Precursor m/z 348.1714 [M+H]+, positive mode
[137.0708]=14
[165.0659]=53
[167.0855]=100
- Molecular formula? C21H21N3O2
- functional_groups: amide, benzene ring
- Structure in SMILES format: O=c1ccc(C)nn1C(C)C(=O)NC(c1ccccc1)c1ccccc1
- Which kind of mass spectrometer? Orbitrap ID-X
- CE: 20% (normalized)
